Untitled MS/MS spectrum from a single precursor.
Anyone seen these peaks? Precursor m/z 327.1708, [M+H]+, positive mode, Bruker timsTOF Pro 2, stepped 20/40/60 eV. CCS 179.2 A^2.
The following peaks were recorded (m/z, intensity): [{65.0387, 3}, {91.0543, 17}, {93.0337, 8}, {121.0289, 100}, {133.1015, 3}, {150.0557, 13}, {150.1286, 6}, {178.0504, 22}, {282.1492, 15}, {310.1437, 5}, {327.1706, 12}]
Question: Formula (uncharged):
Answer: C19H22N2O3
Question: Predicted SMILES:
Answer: CCC(CNC(=O)c1ccccc1OCC(N)=O)c1ccccc1
